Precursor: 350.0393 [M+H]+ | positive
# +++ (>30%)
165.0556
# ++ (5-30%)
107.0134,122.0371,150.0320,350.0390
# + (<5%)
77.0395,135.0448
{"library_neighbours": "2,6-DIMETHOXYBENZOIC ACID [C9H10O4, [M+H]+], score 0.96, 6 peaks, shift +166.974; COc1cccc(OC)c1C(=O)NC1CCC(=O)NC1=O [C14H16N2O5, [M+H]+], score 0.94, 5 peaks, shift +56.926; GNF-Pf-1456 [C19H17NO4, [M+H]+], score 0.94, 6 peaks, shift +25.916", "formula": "C16H16BrNO3", "smiles": "COc1cccc(OC)c1C(=O)Nc1ccc(Br)cc1C", "instrument": "Bruker timsTOF Pro 2", "collision_energy": "20/40/60 eV combined", "ccs": "167.9"}
